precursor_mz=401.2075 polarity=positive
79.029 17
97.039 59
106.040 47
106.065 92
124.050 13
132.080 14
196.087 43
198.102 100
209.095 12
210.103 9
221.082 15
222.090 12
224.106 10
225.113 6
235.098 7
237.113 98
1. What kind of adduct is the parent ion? [M+H]+
2. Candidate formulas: C13H30FN6O5P (+0.7 ppm), C15H34ClN4O4P (-1.0 ppm), C23H24N6O (-2.3 ppm), C12H26F6N6O2 (-4.8 ppm); 42 CHNOPSFCl formulas within 5 ppm
3. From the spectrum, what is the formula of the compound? C23H24N6O
4. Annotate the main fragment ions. 237.113 C14H13N4+; 221.082 C13H9N4+; 209.095 C13H11N3+; 196.087 C12H10N3+; 106.065 C7H8N+
5. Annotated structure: n12ccncc1nc(-c1ccc(C)cc1)c2NCCC(=O)NC(C)c1ccccn1
6. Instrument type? Orbitrap ID-X
7. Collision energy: 60% (normalized)
